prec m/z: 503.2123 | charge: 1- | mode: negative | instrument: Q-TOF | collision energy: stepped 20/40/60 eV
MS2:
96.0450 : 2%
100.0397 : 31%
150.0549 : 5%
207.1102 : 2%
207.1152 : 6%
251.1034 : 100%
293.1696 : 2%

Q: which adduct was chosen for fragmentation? [2M-H]-. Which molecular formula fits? C12H16N2O4. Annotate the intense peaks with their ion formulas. 251.1034 C12H15N2O4-; 207.1152 C11H15N2O2-; 100.0397 C4H6NO2-. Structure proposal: Cc1noc(C)c1CCC(=O)NC1(C(=O)O)CC1. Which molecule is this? 1-[3-(3,5-dimethyl-1,2-oxazol-4-yl)propanamido]cyclopropane-1-carboxylic acid.
